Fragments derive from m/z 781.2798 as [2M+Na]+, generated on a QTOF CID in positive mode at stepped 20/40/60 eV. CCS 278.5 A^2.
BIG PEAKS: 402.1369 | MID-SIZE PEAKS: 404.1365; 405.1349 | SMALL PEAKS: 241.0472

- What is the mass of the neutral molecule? 379.1467
- Neutral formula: C20H21N5OS
- Main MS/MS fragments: 402.1369 C20H21N5NaOS+
